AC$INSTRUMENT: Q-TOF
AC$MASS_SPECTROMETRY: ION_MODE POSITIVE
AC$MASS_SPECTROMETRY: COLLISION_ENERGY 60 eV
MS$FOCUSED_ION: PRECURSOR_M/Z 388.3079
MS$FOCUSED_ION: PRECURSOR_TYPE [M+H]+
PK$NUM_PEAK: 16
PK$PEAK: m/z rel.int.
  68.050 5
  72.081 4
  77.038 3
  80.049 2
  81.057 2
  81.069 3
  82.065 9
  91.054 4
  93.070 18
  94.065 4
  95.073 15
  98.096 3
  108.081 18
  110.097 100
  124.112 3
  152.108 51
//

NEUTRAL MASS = 387.2998
PRECURSOR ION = C22H38N5O+
FRAGMENTS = 152.108 C9H14NO+; 110.097 C7H12N+; 108.081 C7H10N+; 95.073 C6H9N+; 93.070 C7H9+; 82.065 C5H8N+; 72.081 C4H10N+; 68.050 C4H6N+
FORMULA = C22H37N5O
RDBE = 7
GROUPS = tertiary amine, piperidine, pyrazole
SMILES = CN(CC1CCCN(CC)C1c1cnn(C)c1)C(C)c1ncc(C(C)(C)C)o1
